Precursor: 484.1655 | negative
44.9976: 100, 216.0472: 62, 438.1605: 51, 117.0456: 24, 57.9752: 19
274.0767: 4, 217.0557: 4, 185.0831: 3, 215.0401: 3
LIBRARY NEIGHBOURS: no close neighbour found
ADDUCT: [M+HCOO]-
CANDIDATE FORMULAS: C22H25N5O3S (-1.2 ppm), C15H19F6N9 (+1.2 ppm), C21H33Cl2F2NS (-1.3 ppm), C13H25N7O10 (+2.3 ppm), C16H31Cl2N7OS (-3.4 ppm); 91 CHNOPSFCl formulas within 5 ppm
FORMULA: C22H25N5O3S
FRAGMENTS: 438.1605 C22H24N5O3S-; 216.0472 C10H8N4S-; 57.9752 CNS-
SMILES: COc1ccc(CCNC(=O)CSc2nnc3n2CCN3c2ccccc2)cc1OC
INSTRUMENT: Orbitrap ID-X
COLLISION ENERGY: merged NCE 15/20/60
